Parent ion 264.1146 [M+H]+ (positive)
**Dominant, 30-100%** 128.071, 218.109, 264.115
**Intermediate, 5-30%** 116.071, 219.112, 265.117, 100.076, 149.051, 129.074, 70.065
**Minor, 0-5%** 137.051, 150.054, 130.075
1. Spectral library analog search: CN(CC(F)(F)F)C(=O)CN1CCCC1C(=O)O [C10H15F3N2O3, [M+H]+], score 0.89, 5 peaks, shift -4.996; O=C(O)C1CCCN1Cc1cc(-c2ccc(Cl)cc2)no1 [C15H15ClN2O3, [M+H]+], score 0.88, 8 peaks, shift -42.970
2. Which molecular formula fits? C13H14FN3O2
3. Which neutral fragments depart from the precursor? CH2O2 (formic acid (or H2O + CO)) to 218.109
4. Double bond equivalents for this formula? 8
5. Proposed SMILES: O=C(O)C1CCCN1Cc1nc2c(F)cccc2[nH]1
6. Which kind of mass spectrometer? Bruker timsTOF Pro 2
7. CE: 20 eV
8. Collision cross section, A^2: 156.2
